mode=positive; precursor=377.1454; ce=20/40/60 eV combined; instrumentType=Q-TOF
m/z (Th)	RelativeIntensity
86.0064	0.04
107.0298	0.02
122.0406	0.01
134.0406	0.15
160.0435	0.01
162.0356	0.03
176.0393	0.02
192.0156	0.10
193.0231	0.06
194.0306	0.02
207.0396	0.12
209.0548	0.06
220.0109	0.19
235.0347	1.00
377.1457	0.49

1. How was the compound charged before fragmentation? [M+H]+
2. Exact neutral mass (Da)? 376.1369
3. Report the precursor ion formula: C18H22FN4O2S+
4. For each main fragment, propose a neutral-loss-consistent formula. 235.0347 C11H8FN2OS+, 209.0548 C10H10FN2S+, 207.0396 C10H8FN2S+, 193.0231 C9H6FN2S+, 192.0156 C9H5FN2S+
5. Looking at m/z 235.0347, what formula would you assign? C11H8FN2OS+
6. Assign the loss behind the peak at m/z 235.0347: C7H14N2O
7. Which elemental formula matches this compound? C18H21FN4O2S
8. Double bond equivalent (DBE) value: 10
9. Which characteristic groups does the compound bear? amide, thioether, benzene ring, piperidine, imidazole, aryl fluoride
10. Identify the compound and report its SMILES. N(C(=O)c1cnc(SC)n1-c1ccc(F)cc1)C1CCN(C(C)=O)CC1
